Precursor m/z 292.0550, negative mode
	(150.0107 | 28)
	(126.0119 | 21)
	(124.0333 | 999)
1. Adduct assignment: [M-H]-
2. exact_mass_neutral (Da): 293.0619
3. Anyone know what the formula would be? C15H13ClFNO2
4. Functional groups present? amide, methoxy, benzene ring, aryl fluoride, aryl chloride
5. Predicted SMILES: COc1ccc(CC(=O)Nc2cccc(Cl)c2)cc1F
6. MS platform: Bruker timsTOF Pro 2
7. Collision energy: 40 eV
8. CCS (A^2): 169.9
